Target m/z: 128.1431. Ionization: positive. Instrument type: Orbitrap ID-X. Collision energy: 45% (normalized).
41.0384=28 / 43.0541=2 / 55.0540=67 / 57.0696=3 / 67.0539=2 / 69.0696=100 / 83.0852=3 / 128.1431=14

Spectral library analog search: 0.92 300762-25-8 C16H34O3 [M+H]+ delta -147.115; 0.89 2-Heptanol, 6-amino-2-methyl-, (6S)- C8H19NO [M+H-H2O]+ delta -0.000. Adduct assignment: [M+H]+. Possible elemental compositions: C8H17N (-2.2 ppm). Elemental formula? C8H17N. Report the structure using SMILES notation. CCCC1CCCCN1. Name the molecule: (S)-2-Propylpiperidine.
